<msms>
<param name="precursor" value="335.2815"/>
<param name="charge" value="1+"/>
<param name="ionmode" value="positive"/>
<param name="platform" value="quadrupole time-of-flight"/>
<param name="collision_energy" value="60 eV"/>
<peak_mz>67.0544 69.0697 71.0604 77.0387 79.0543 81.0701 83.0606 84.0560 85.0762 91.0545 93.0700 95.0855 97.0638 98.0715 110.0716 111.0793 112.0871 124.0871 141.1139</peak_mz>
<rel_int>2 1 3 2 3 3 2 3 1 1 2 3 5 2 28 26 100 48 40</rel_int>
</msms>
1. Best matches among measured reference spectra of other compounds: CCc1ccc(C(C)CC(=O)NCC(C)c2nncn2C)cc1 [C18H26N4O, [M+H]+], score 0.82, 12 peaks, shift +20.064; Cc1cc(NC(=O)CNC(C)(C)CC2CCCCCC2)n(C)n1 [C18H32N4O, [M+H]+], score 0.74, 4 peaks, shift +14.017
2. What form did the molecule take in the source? [M+H]+
3. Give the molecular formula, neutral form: C19H34N4O
4. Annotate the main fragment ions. 141.1139 C6H13N4+; 124.0871 C6H10N3+; 112.0871 C5H10N3+
5. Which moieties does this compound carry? amide
6. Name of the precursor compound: N-[2-(4-methyl-4H-1,2,4-triazol-3-yl)propyl]-2-[4-(2-methylbutan-2-yl)cyclohexyl]acetamide
7. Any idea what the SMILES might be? CCC(C)(C)C1CCC(CC(=O)NCC(C)c2nncn2C)CC1
